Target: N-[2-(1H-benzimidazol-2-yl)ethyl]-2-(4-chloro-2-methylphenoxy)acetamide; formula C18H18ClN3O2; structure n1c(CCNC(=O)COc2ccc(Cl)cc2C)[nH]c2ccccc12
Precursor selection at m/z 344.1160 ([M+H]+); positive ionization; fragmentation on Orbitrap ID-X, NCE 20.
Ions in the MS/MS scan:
major, over 30%: [344.116 [C18H19ClN3O2+] / 145.076 [C9H9N2+]]
moderate, 5 to 30%: [203.105 [C11H13N3O+]]
minor, up to 5%: [144.068 [C9H8N2+]]
